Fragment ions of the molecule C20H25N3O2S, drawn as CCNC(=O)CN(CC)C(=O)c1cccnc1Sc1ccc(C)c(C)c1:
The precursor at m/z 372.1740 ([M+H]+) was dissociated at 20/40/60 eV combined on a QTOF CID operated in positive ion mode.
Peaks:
165.013 → 7.6 | 198.038 → 7.8 C12H8NS+ | 199.046 → 11.0 C12H9NS+ | 210.092 → 5.1 | 214.069 → 8.2 C13H12NS+ | 227.040 → 9.8 C13H9NOS+ | 242.064 → 100.0 C14H12NOS+ | 244.061 → 6.5 | 327.117 → 19.5 C18H19N2O2S+ | 372.175 → 17.2 C20H26N3O2S+
CCS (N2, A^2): 194.5
